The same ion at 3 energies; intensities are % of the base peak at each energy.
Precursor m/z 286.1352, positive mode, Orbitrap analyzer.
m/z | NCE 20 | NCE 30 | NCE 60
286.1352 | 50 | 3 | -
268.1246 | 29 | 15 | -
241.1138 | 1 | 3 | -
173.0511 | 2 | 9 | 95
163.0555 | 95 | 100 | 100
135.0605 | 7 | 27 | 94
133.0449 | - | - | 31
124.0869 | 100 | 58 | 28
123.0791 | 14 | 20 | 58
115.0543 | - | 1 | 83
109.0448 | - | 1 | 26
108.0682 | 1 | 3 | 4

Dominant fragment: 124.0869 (C6H10N3+) at low energy, 163.0555 (C10H8FO+) at high energy.
Adduct	[M+H]+
Fragments	268.1246 C16H15FN3+, 163.0555 C10H8FO+, 135.0605 C9H8F+, 133.0449 C9H6F+, 124.0869 C6H10N3+, 123.0791 C6H9N3+, 115.0543 C9H7+, 109.0448 C7H6F+
Formula	C16H16FN3O
Smiles	Cc1cc(CNC(=O)C2CC2c2ccc(F)cc2)ncn1
